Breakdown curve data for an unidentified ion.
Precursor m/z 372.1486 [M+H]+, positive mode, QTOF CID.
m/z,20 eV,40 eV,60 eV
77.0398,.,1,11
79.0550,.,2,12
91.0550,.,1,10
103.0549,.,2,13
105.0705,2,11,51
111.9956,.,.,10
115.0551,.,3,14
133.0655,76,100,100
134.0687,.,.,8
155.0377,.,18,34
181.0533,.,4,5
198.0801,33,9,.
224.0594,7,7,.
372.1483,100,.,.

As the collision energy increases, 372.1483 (C20H23ClN3O2+) gives way to 133.0655 (C9H9O+) as the dominant ion.
Exercise: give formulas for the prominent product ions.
198.0801 C9H13ClN3+; 155.0377 C7H8ClN2+; 133.0655 C9H9O+; 115.0551 C9H7+; 105.0705 C8H9+; 103.0549 C8H7+; 79.0550 C6H7+; 77.0398 C6H5+
Proposed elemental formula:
C20H22ClN3O2
Structure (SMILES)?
O=C(CC1OCCc2ccccc21)N1CCN(c2ccc(Cl)cn2)CC1
